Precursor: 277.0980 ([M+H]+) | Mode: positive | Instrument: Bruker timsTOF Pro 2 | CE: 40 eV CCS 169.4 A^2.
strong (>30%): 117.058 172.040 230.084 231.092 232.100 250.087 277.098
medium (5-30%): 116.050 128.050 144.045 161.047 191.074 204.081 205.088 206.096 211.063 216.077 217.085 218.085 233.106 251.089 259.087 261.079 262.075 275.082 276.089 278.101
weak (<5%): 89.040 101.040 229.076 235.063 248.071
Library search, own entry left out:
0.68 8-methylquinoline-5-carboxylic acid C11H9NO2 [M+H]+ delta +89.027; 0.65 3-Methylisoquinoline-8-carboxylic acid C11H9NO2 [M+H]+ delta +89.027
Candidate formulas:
C6H15ClF2N6O2 (-2.1 ppm), C17H12N2O2 (+3.1 ppm), C9H16F4N2OS (-4.4 ppm), C11H20ClF3S (-6.9 ppm), C14H16N2O2S (-9.1 ppm); 33 CHNOPSFCl formulas within 10 ppm
Predicted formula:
C17H12N2O2
Does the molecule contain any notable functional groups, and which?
carboxylic acid, benzene ring, pyridine
Best-matching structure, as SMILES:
O=C(O)c1ccc2nc(C=Cc3cccnc3)ccc2c1
